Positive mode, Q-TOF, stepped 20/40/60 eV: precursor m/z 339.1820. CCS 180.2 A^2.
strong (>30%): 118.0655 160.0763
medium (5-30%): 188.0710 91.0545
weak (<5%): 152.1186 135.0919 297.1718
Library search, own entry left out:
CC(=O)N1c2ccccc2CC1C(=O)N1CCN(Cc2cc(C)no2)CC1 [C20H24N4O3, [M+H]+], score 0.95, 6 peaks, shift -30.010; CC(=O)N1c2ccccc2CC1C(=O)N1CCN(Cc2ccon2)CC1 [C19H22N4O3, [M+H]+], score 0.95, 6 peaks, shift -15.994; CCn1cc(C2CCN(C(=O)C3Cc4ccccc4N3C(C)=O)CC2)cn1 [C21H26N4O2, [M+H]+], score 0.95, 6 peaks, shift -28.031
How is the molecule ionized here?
[M+H]+
What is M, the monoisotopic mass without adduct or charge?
338.1743
Neutral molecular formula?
C19H22N4O2
What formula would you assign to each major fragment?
297.1718 C17H21N4O+; 188.0710 C11H10NO2+; 160.0763 C10H10NO+; 152.1186 C8H14N3+; 135.0919 C8H11N2+; 118.0655 C8H8N+; 91.0545 C7H7+
Which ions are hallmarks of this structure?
91.0545 = benzyl/tropylium
Predicted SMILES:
CC(=O)N1c2ccccc2CC1C(=O)N1CCCC1c1cnn(C)c1
